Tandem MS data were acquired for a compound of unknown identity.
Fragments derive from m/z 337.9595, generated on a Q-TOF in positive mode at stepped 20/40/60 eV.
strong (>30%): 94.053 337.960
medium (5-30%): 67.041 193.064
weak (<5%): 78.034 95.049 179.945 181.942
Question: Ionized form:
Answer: [M+H]+
Question: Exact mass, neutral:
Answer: 336.9521
Question: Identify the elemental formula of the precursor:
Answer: C12H9BrN3O2S+
Question: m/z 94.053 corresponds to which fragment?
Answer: C5H6N2+
Question: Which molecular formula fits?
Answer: C12H8BrN3O2S
Question: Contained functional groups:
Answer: nitrile, sulfonamide, benzene ring, pyridine, aryl bromide
Question: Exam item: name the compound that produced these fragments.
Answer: 3-bromo-4-cyano-N-(pyridin-2-yl)benzene-1-sulfonamide
Question: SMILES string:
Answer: N#Cc1ccc(S(=O)(=O)Nc2ccccn2)cc1Br
